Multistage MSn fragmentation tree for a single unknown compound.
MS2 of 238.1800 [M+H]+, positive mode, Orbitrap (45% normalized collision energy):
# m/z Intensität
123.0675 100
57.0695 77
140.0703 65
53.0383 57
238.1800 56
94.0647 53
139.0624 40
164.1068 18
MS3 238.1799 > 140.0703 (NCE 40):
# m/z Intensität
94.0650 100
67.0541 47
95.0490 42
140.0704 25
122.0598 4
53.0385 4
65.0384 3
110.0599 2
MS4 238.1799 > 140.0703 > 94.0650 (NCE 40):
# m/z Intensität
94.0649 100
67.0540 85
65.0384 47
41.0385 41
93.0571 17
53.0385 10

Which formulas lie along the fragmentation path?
C14H24NO2+ -(C7H14)-> C7H10NO2+ -(CH2O2)-> C6H8N+
Formula: C14H23NO2
Name: Piroctone
Smiles: c1c(C)cc(=O)n(O)c1CC(C)CC(C)(C)C
